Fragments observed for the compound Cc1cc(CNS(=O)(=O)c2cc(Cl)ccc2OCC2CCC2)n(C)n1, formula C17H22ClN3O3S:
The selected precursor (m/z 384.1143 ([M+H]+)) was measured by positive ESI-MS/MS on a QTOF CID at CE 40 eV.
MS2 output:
DOMINANT [> 30 %]: [97.0765 109.0765 124.0875 126.1031]
MINOR [≤ 5 %]: [95.0604 142.9901 188.0494 316.0520]
